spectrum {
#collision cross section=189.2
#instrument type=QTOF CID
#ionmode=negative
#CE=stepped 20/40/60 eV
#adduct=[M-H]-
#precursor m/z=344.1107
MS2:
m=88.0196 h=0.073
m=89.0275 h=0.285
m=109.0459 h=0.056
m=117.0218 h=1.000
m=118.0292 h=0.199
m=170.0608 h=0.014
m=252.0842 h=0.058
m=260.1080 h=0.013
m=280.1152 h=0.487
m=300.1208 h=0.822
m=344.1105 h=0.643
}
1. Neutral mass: 345.1176
2. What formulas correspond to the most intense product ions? 300.1208 C18H16F2NO-; 118.0292 C7H4NO-; 117.0218 C7H3NO-; 109.0459 C7H6F-
3. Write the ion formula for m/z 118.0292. C7H4NO-
4. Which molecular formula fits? C19H17F2NO3
5. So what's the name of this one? 3-fluoro-4-({1-[(3-fluorophenyl)methyl]cyclobutyl}carbamoyl)benzoic acid
6. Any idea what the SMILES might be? N(C(=O)c1ccc(C(=O)O)cc1F)C1(Cc2cccc(F)c2)CCC1
